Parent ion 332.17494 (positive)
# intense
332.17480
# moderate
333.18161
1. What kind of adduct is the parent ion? [M]+
2. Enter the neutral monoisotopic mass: 332.1749
3. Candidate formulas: C19H20N6 (+1.6 ppm), C18H25ClN4 (-3.9 ppm), C18H30ClFS (+4.2 ppm); 17 CHNOPSFCl formulas within 5 ppm
4. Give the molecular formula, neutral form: C19H20N6
5. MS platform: Orbitrap ID-X
6. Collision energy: NCE 20%
